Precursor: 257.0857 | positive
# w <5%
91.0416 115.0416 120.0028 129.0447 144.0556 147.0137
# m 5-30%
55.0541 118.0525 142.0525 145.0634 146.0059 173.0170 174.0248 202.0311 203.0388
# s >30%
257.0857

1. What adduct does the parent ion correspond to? [M+H]+
2. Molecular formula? C13H12N4S
3. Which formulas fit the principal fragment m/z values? 203.0388 C9H7N4S+, 202.0311 C9H6N4S+, 55.0541 C4H7+
4. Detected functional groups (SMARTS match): thioether; benzene ring; indole
5. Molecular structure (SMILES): C=C(C)CSc1nnc2c(n1)[nH]c1ccccc12
6. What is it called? Rbin-1
7. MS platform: Orbitrap ID-X, MSn scans merged into one pseudo-MS2
8. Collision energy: merged NCE 20/40/45/60
